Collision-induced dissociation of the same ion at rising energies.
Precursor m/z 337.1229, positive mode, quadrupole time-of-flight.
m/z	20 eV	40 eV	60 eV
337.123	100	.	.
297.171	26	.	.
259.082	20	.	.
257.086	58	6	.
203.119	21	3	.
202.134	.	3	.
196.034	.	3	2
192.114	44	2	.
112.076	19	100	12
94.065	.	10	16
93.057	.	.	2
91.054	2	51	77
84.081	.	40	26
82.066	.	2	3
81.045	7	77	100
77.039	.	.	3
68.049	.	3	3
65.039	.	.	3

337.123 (C16H19ClFN4O+) dominates at low energy and 81.045 (C4H5N2+) at high energy.
1. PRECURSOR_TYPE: [M+H]+
2. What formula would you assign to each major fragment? 257.086 C12H15ClFN2O+; 203.119 C12H15N2O+; 192.114 C10H14N3O+; 112.076 C6H10NO+; 94.065 C6H8N+; 84.081 C5H10N+; 81.045 C4H5N2+
3. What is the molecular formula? C16H18ClFN4O
4. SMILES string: O=C(Nc1ccc(F)c(Cl)c1)C1CCN(Cc2c[nH]cn2)CC1
